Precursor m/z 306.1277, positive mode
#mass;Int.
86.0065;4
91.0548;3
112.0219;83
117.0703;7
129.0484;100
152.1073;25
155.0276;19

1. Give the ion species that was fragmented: [M+H]+
2. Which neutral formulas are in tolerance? C15H19N3O2S (+2.1 ppm), C14H24ClNO2S (-3.9 ppm), C12H17F2N3O4 (+5.6 ppm), C9H22Cl2FN5O (+6.2 ppm); 40 CHNOPSFCl formulas within 10 ppm
3. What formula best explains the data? C15H19N3O2S
4. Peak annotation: 155.0276 C6H7N2OS+, 152.1073 C9H14NO+, 129.0484 C5H9N2S+, 117.0703 C9H9+, 112.0219 C5H6NS+
5. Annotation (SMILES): CC(NC(=O)NC(CO)Cc1ccccc1)c1nccs1
6. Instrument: Bruker timsTOF Pro 2
7. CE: 20 eV
8. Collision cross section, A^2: 168.1
